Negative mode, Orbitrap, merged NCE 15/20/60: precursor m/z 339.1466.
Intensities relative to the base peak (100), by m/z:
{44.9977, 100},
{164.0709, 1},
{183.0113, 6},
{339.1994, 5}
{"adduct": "[M+HCOO]-", "candidate_formulas": "C17H18N4O (+1.1 ppm), C14H27FOS2 (-1.2 ppm), C9H19F5N4O (+1.7 ppm), C13H23FO6 (+1.8 ppm); 9 CHNOPSFCl formulas within 5 ppm", "formula": "C17H18N4O", "rdbe": "11", "smiles": "O=C(NC1CC(Cn2cccn2)C1)c1cc2ccccn2c1"}
